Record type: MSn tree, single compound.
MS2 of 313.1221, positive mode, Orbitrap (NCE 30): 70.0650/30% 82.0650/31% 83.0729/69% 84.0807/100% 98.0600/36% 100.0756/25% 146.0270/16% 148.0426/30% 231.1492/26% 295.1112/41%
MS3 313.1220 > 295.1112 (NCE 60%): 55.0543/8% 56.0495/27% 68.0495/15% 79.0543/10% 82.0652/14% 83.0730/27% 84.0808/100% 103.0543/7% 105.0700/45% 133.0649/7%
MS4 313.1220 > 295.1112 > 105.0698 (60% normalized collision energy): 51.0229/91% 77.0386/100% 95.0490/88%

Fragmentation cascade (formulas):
C14H21N2O4S+ -(H2O)-> C14H19N2O3S+ -(C6H10N2O3S)-> C8H9+
1. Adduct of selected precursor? [M+H]+
2. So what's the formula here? C14H20N2O4S
3. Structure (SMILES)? O=C(O)c1cccc(CCNS(=O)(=O)N2CCCCC2)c1
